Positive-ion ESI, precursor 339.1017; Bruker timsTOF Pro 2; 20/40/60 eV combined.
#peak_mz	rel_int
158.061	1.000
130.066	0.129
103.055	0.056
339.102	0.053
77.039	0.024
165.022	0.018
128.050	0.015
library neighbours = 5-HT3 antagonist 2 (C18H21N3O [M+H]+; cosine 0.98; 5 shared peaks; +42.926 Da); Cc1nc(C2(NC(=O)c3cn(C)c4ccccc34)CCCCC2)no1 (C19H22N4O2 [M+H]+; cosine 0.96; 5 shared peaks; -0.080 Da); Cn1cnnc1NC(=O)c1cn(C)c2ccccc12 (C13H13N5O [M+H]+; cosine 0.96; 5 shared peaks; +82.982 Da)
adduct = [M+H]+
candidate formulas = C14H24FO2PS2 (+1.4 ppm), C16H20ClN2O2P (-2.0 ppm), C18H15ClN4O (+2.9 ppm), C9H16F5N4O2P (+3.9 ppm), C11H11F5N6O (+8.8 ppm); 95 CHNOPSFCl formulas within 10 ppm
formula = C18H15ClN4O
precursor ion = C18H16ClN4O+
fragments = 158.061 C10H8NO+, 130.066 C9H8N+
rdbe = 13
smiles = Cn1cc(C(=O)NCc2cn3cc(Cl)ccc3n2)c2ccccc21
